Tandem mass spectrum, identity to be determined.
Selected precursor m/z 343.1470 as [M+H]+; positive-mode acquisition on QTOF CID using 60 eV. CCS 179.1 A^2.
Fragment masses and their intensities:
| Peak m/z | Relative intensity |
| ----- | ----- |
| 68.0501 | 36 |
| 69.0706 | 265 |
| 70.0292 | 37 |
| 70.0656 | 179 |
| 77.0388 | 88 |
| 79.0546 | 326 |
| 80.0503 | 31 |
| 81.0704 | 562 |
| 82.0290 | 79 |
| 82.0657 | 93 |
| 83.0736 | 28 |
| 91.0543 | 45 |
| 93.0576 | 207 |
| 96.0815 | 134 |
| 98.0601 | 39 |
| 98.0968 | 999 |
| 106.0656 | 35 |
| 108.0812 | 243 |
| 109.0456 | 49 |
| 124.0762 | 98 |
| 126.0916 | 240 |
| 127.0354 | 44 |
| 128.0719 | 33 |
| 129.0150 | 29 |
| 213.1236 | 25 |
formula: C16H20F2N2O4
smiles: CC1CN(C(=O)NCCOc2ccc(F)cc2F)CCC1C(=O)O
